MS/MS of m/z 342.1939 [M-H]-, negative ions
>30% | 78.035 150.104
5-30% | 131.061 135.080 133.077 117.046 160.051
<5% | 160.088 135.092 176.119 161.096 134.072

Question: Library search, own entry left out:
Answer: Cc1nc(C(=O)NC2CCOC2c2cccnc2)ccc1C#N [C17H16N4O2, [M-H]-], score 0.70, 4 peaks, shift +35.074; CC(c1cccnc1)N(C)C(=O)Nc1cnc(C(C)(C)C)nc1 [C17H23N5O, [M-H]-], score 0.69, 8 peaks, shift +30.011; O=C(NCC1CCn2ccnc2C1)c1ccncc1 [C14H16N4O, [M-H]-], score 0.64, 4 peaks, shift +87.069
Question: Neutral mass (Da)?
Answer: 343.2008
Question: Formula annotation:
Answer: C18H25N5O2
Question: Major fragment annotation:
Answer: 160.088 C9H10N3-; 160.051 C8H6N3O-; 150.104 C8H12N3-; 135.092 C8H11N2-; 133.077 C8H9N2-; 131.061 C8H7N2-; 117.046 C7H5N2-; 78.035 C5H4N-
Question: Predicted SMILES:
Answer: COCCN(Cc1cccnc1)C(=O)Nc1cnc(C(C)(C)C)nc1
Question: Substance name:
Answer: 1-(2-tert-butylpyrimidin-5-yl)-3-(2-methoxyethyl)-3-[(pyridin-3-yl)methyl]urea
Question: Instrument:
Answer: Bruker timsTOF Pro 2
Question: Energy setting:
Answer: 60 eV
Question: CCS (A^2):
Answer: 194.7
